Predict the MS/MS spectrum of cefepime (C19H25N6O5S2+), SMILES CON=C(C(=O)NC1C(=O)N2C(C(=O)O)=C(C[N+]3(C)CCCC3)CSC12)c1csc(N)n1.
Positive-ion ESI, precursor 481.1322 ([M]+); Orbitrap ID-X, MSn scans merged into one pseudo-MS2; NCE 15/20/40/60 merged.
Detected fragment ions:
peak_mz	396.0426	324.0580	277.0450	241.0386	167.0273	156.0224	140.9988	140.0162	139.0323	126.0117	125.0039	112.0213	97.0103	86.0962	85.0104	80.0492
RA	11	22	6	8	27	8	9	11	8	15	52	15	8	100	6	6
